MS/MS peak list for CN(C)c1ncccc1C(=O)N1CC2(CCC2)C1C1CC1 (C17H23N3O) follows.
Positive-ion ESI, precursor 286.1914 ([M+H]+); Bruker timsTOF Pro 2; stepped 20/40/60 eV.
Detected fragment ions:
strong (>30%): 149.071 [C8H9N2O+]
medium (5-30%): 78.034 [C5H4N+] 80.050 [C5H6N+] 92.050 [C6H6N+] 94.066 [C6H8N+] 121.076 [C7H9N2+]
weak (<5%): 77.039 [C6H5+] 79.054 [C6H7+] 93.070 [C7H9+] 121.101 [C9H13+] 122.060 [C7H8NO+] 286.191 [C17H24N3O+]
Collision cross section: 170.4
